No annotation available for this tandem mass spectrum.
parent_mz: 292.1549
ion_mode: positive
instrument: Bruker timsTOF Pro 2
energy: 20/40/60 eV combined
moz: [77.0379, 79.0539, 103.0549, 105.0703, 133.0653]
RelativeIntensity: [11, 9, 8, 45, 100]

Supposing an [M+H]+ ion, M works out to 292.1549 - 1.0073 = 291.1476 Da.
Taking C16H21NO4 from the 17 candidates at 10 ppm (+1.9 ppm error, RDBE 7).
Fragment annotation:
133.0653 C9H9O+, loss of C7H13NO3
105.0703 C8H9+, loss of C8H13NO4
103.0549 C8H7+, loss of C8H15NO4
77.0379 C6H5+, loss of C10H17NO4; phenyl
Cleaved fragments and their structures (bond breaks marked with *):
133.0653 *C(=O)c1cc(C)ccc1C
105.0703 *c1cc(C)ccc1C
103.0549 *c1cc(C)ccc1C
Thus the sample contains 2-[1-(2,5-dimethylphenyl)-N-(oxan-4-yl)formamido]acetic acid (C16H21NO4), drawn as Cc1ccc(C)c(C(=O)N(CC(=O)O)C2CCOCC2)c1.
